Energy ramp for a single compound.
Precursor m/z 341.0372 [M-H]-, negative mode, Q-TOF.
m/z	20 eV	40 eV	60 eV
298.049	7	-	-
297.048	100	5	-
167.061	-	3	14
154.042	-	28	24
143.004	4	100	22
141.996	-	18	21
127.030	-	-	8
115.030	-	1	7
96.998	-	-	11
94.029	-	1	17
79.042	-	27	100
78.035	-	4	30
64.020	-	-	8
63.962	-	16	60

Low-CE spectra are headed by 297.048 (C13H14ClN2O2S-); high-CE spectra are headed by 79.042 (C5H5N-).
FRAGMENTS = 297.048 C13H14ClN2O2S-; 154.042 C8H9ClN-; 141.996 C5H4NO2S-; 94.029 C5H4NO-; 79.042 C5H5N-; 78.035 C5H4N-; 63.962 O2S-
FORMULA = C14H15ClN2O4S
SMILES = CCN(c1ccccc1Cl)S(=O)(=O)c1cc(C(=O)O)n(C)c1
